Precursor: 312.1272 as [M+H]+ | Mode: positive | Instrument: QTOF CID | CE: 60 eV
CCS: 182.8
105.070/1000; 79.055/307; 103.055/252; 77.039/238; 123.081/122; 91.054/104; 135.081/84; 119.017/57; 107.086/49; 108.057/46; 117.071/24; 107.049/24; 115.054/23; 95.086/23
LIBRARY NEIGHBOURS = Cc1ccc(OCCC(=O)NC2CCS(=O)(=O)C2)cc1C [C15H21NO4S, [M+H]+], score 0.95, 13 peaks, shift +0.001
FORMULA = C15H21NO4S
DIAGNOSTIC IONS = 77.039 = phenyl
SMILES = Cc1cc(C)cc(OCCC(=O)NC2CCS(=O)(=O)C2)c1
